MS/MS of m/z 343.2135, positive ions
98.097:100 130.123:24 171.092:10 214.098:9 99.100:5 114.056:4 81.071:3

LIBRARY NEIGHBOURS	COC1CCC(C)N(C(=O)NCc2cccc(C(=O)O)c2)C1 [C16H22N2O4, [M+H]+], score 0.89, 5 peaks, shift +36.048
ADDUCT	[M+H]+
NEUTRAL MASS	342.2056
FORMULA	C19H26N4O2
SMILES	COC1CCN(C(=O)NCCc2ccc(-n3cccn3)cc2)C(C)C1
INSTRUMENT	Bruker timsTOF Pro 2
COLLISION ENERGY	40 eV
CCS	174.1
